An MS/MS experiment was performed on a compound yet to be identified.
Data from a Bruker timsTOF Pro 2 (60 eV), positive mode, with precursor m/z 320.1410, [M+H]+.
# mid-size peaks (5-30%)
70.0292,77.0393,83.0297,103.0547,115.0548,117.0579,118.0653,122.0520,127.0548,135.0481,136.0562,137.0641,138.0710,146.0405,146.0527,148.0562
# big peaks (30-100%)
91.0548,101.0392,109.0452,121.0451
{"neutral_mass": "319.1332", "fragments": "148.0562 C9H7FN+; 137.0641 C8H8FN+; 135.0481 C8H6FN+; 121.0451 C8H6F+; 118.0653 C8H8N+; 109.0452 C7H6F+; 103.0547 C8H7+; 70.0292 C3H4NO+", "formula": "C16H18FN3O3", "smiles": "Cc1noc(C)c1NC(=O)N1CCOC(c2ccccc2F)C1", "name": "N-(3,5-dimethyl-1,2-oxazol-4-yl)-2-(2-fluorophenyl)morpholine-4-carboxamide"}
